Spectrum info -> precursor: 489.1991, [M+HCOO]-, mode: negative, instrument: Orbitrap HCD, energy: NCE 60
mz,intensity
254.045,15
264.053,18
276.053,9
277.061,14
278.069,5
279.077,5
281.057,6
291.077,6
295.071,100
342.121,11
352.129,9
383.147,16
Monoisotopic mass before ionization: 444.2009. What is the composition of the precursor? C23H29N4O8-. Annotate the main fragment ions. 352.129 C19H18N3O4-, 295.071 C16H11N2O4-, 291.077 C17H11N2O3-, 281.057 C15H9N2O4-, 279.077 C16H11N2O3-, 277.061 C16H9N2O3-, 254.045 C14H8NO4-. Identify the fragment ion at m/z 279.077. C16H11N2O3-. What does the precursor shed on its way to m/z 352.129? C4H11NO4. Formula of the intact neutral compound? C22H28N4O6. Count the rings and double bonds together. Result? 11. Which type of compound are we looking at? Benzenoids > Anthracenes > Anthraquinones. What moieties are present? ketone, phenol, alcohol, secondary amine, aniline nitrogen, benzene ring. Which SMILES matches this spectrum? C(CNCCO)Nc1ccc(NCCNCCO)c2c1C(=O)c1c(O)ccc(O)c1C2=O. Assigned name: mitoxantrone.
